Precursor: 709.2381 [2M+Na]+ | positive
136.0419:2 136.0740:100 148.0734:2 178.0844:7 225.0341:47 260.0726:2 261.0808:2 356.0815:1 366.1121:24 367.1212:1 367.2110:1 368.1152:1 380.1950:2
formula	C16H19F2NO5
precursor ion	C32H38F4N2NaO10+
fragments	366.1121 C16H19F2NNaO5+, 178.0844 C8H13NNaO2+, 136.0740 C6H11NNaO+
smiles	CC(Oc1ccc(F)c(F)c1)C(=O)N(CC(=O)O)C1CCOCC1
instrument	Bruker timsTOF Pro 2
collision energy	60 eV
ccs	247.7
